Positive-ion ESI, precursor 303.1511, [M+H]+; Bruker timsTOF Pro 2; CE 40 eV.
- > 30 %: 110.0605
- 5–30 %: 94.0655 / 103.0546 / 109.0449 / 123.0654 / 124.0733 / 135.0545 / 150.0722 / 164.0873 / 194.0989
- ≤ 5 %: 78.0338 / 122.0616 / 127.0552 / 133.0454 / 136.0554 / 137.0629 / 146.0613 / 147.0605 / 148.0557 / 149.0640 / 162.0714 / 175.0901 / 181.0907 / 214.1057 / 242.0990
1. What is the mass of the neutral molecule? 302.1431
2. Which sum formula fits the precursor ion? C17H20FN2O2+
3. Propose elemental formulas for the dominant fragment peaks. 164.0873 C10H11FN+, 150.0722 C9H9FN+, 110.0605 C6H8NO+, 109.0449 C7H6F+, 94.0655 C6H8N+
4. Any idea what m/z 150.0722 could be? C9H9FN+
5. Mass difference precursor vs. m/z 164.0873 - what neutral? C7H9NO2
6. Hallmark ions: 109.0449 = fluorobenzyl
7. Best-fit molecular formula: C17H19FN2O2
8. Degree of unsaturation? 9
9. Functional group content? tertiary amine; benzene ring; pyridine; morpholine; aryl fluoride
10. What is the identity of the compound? 4-{[2-(4-fluorophenyl)morpholin-4-yl]methyl}-1-methyl-1,2-dihydropyridin-2-one
11. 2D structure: Cn1ccc(CN2CCOC(c3ccc(F)cc3)C2)cc1=O
